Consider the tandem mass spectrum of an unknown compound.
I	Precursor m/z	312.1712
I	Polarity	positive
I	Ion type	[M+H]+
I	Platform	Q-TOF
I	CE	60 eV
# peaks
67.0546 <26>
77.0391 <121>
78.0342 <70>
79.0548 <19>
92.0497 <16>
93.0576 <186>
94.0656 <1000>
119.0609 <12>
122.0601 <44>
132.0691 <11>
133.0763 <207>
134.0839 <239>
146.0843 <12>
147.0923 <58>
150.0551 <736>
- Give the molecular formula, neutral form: C18H21N3O2
- Any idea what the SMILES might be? CCN1CCN(C(=O)c2c(C)cc(C)[nH]c2=O)c2ccccc21
